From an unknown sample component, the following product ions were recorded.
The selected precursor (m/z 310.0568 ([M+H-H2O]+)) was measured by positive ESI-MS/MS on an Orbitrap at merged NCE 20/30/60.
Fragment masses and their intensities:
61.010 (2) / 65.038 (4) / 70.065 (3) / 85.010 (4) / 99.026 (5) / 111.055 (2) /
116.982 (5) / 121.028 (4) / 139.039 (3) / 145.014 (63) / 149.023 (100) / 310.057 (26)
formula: C14H17NO4S2
smiles: O=C(NCC1(O)CSCCSC1)c1ccc2c(c1)OCO2
